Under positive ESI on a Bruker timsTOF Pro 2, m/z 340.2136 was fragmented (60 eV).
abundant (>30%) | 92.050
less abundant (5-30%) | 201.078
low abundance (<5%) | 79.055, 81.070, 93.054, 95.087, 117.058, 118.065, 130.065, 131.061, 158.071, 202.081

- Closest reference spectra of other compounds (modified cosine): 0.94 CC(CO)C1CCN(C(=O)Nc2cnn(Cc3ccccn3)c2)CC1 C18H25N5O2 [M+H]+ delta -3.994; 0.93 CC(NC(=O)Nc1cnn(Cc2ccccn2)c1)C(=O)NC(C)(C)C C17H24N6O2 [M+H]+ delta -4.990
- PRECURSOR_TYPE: [M+H]+
- Formulas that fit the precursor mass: C19H25N5O (+1.2 ppm), C15H30FNO6 (+1.8 ppm), C17H30N3O2P (-3.7 ppm); 23 CHNOPSFCl formulas within 10 ppm
- Molecular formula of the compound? C19H25N5O
- Calculated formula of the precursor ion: C19H26N5O+
- Fragmentation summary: 201.078 C10H9N4O+; 92.050 C6H6N+; 81.070 C6H9+
- Neutral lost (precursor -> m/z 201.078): C9H17N
- Groups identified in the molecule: urea; pyridine; piperidine; pyrazole
- Identify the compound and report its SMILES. n1cc(NC(=O)N2CCC(C)C3(CCC3)C2)cn1Cc1ccccn1
- Compound: 9-methyl-N-{1-[(pyridin-2-yl)methyl]-1H-pyrazol-4-yl}-6-azaspiro[3.5]nonane-6-carboxamide
